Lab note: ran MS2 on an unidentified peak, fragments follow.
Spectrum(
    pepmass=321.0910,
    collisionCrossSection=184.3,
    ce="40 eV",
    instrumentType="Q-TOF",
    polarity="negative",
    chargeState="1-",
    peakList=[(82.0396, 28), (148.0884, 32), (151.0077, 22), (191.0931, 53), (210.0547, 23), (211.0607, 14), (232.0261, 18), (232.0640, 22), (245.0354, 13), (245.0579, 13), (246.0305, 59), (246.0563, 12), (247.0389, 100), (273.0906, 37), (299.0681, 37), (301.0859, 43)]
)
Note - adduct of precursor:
[M-H]-
Give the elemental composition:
C15H16ClFN4O
Q: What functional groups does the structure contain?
amide; benzene ring; piperidine; aryl fluoride; aryl chloride
What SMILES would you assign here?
Cc1nc(C2CCCCN2C(=O)c2cc(Cl)ccc2F)n[nH]1
